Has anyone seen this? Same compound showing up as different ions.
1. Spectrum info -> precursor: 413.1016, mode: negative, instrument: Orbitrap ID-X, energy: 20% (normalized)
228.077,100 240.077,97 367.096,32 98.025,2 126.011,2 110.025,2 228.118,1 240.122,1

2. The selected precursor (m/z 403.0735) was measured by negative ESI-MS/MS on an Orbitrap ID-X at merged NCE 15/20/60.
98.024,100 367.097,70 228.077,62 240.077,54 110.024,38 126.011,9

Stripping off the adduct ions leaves 368.1034 from 413.1016 as [M+HCOO]-; 368.1041 from 403.0735 as [M+Cl]-.
Elemental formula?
C19H17ClN4O2
Interpreted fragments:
from the [M+HCOO]- precursor, 367.096 C19H16ClN4O2-; 240.077 C13H10N3O2-; 228.077 C12H10N3O2-
Compound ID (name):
N-[(1H-1,3-benzodiazol-2-yl)methyl]-1-(4-chlorophenyl)-5-oxopyrrolidine-3-carboxamide
Structure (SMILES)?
O=C(NCc1nc2ccccc2[nH]1)C1CC(=O)N(c2ccc(Cl)cc2)C1
